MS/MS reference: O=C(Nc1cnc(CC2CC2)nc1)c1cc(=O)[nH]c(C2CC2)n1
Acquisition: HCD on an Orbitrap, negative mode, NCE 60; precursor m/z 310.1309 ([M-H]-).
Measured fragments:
66.0344 <999>  41.9981 <567>  135.0557 <322>  67.0296 <44>  133.0401 <44>  65.9980 <36>  133.0765 <31>
